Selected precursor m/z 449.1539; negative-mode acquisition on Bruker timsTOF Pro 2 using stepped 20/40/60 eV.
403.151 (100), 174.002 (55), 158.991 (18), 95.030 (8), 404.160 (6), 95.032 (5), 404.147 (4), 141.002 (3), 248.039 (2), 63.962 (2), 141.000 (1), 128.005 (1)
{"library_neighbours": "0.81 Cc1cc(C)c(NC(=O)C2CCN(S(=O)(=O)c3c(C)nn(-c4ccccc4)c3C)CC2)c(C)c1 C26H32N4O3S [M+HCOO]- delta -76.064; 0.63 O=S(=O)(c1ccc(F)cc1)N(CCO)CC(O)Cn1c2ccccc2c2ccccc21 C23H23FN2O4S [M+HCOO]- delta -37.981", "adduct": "[M+HCOO]-", "formula": "C21H25FN2O3S", "fragments": "403.151 C21H24FN2O3S-; 95.030 C6H4F-", "name": "1-(2-fluorobenzenesulfonyl)-N-(3-phenylpropyl)piperidine-4-carboxamide", "smiles": "c1(F)ccccc1S(=O)(=O)N1CCC(C(=O)NCCCc2ccccc2)CC1"}
